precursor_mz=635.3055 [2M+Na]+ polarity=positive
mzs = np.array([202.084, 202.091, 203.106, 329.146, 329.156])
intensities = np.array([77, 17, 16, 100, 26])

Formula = C16H22N2O4
Smiles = CC(C)(C)c1ccc(C(=O)N2CCOCC2CC(=O)O)nc1
Name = 2-[4-(5-tert-butylpyridine-2-carbonyl)morpholin-3-yl]acetic acid
Instrument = Bruker timsTOF Pro 2
Collision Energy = 60 eV
Ccs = 254.0
